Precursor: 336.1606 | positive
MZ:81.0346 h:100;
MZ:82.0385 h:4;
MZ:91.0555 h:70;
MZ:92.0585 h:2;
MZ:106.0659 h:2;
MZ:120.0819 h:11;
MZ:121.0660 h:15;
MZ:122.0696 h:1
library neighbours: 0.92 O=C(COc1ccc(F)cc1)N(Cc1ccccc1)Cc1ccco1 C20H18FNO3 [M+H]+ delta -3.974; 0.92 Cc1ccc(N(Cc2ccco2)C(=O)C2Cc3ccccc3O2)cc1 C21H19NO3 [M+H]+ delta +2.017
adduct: [M+H]+
neutral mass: 335.1521
formula: C21H21NO3
fragments: 121.0660 C8H9O+, 91.0555 C7H7+, 81.0346 C5H5O+
smiles: O=C(Cc1cccc(OC)c1)N(Cc1ccccc1)Cc1ccco1
instrument: Bruker timsTOF Pro 2
collision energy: 40 eV
ccs: 181.7
